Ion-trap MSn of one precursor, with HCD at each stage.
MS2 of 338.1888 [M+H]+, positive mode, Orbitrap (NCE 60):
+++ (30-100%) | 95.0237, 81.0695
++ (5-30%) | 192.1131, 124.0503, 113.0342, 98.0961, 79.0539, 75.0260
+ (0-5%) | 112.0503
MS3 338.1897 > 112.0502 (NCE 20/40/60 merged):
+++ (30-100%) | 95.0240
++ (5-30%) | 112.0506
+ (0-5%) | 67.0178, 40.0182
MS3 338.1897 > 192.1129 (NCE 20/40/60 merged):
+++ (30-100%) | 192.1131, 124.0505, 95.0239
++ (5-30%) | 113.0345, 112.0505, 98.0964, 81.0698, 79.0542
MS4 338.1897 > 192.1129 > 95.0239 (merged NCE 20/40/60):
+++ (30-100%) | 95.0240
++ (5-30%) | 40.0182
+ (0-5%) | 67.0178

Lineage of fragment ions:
C17H28N3O2S+ -(C7H14OS)-> C10H14N3O+ -(C6H11N)-> C4H3N2O+
Formula: C17H27N3O2S
Smiles: CCSC1CCCCN(C(=O)c2ccn(C3CCOCC3)n2)C1
